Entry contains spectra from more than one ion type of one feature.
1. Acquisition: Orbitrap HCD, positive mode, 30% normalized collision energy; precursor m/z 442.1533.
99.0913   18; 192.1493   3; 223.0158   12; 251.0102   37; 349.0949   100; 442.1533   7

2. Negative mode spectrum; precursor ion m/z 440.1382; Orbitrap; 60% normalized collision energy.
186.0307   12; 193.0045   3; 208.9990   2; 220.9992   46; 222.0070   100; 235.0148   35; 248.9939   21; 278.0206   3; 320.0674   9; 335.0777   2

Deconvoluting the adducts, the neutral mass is 441.1460 from 442.1533 as [M+H]+; 441.1455 from 440.1382 as [M-H]-.
Deduce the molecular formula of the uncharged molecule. C23H24ClN3O4. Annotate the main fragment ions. from the [M+H]+ precursor, 349.0949 C17H18ClN2O4+, 251.0102 C12H8ClO4+, 223.0158 C11H8ClO3+, 192.1493 C11H18N3+, 99.0913 C5H11N2+. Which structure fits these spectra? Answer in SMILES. Cc1c(CC(=O)N2CCN(CCc3ccccn3)CC2)c(=O)oc2cc(O)c(Cl)cc12.
